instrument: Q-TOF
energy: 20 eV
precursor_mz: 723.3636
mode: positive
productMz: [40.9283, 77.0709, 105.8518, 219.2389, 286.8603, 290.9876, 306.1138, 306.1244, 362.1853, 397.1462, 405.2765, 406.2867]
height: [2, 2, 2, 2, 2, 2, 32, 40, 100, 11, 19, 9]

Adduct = [2M+H]+
Neutral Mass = 361.1790
Fragments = 362.1853 C22H24N3O2+; 306.1244 C18H16N3O2+
Formula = C22H23N3O2
Name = 3-(4-tert-butyl-1,2,3,4-tetrahydroquinoxaline-1-carbonyl)-1,2-dihydroisoquinolin-1-one
Smiles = CC(C)(C)N1CCN(C(=O)c2cc3ccccc3c(=O)[nH]2)c2ccccc21
